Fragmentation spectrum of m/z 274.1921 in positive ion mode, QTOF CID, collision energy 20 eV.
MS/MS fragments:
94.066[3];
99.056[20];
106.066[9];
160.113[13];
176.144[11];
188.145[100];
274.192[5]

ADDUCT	[M+H]+
NEUTRAL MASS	273.1841
CANDIDATE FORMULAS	C16H23N3O (+2.6 ppm), C14H28NO2P (-3.4 ppm), C9H20FN9 (+8.2 ppm); 7 CHNOPSFCl formulas within 10 ppm
FORMULA	C16H23N3O
SMILES	CC(Nc1ccccc1CN1CCNC1=O)C1CCC1
